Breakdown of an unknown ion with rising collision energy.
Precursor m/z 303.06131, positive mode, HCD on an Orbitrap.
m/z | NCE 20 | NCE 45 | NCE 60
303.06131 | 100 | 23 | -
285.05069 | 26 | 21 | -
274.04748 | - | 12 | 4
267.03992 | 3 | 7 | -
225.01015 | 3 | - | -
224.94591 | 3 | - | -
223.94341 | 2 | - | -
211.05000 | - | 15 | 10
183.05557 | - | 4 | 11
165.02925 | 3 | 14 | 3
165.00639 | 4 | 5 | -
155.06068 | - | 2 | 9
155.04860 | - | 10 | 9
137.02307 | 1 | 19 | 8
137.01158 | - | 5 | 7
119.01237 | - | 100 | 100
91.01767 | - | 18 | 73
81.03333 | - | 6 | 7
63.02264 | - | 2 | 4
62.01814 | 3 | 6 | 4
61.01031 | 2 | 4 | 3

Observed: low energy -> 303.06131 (C14H11N2O6+) base peak; high energy -> 119.01237 (C7H3O2+) base peak.
{"adduct": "[M+H]+", "formula": "C14H10N2O6", "class": "Azobenzenes", "name": "Olsalazine", "smiles": "O=C(O)c1cc(N=Nc2ccc(O)c(C(=O)O)c2)ccc1O"}
